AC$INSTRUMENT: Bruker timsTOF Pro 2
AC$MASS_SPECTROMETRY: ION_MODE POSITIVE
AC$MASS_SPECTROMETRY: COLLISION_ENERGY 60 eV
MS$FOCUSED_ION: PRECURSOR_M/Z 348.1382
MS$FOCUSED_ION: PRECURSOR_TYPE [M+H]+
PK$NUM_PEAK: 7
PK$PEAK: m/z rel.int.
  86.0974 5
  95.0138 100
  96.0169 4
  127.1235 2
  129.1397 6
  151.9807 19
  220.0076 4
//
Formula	C17H21N3O3S
Smiles	CCCN1CCN(C(=O)c2ccsc2NC(=O)c2ccco2)CC1
Name	N-[3-(4-propylpiperazine-1-carbonyl)thiophen-2-yl]furan-2-carboxamide
